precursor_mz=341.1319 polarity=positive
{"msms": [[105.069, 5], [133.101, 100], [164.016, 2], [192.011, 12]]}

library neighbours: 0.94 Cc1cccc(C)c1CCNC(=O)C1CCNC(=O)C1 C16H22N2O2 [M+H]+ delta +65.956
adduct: [M+H]+
formula: C19H20N2O2S
rdbe: 11
groups: amide, thioether, benzene ring
smiles: CC(C)c1ccc(CNC(=O)CSc2nc3ccccc3o2)cc1
instrument: Orbitrap ID-X
collision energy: NCE 30
